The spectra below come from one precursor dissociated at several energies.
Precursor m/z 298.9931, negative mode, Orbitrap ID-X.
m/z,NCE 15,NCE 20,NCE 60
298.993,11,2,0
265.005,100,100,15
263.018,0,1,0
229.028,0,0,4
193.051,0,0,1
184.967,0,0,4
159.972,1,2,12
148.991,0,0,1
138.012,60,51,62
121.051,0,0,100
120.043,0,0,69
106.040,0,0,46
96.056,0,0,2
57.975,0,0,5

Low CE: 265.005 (C11H7Cl2N4-) most intense. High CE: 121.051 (C5H5N4-) most intense.
Q: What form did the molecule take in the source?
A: [M-H]-
Q: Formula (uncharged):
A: C11H10Cl2N4S
Q: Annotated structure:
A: Cc1cc2n(n1)SC(Nc1cc(Cl)ccc1Cl)N2
